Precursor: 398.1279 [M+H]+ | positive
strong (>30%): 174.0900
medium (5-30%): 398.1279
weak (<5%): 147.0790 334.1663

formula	C19H19N5O3S
fragments	174.0900 C9H10N4+
groups	lactam, aniline nitrogen, sulfonamide, benzene ring
smiles	Cn1cnnc1-c1ccc(NS(=O)(=O)c2ccc(N3CCCC3=O)cc2)cc1
name	N-[4-(4-methyl-4H-1,2,4-triazol-3-yl)phenyl]-4-(2-oxopyrrolidin-1-yl)benzenesulfonamide
instrument	Orbitrap ID-X
collision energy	NCE 45%
